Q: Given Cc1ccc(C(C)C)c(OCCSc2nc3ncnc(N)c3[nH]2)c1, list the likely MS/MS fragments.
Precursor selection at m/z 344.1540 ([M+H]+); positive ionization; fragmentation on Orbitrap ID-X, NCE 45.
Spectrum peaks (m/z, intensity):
[121.0647,2] [135.0804,4] [166.0182,43] [167.0260,28] [168.0339,12] [177.0230,6] [194.0495,100]
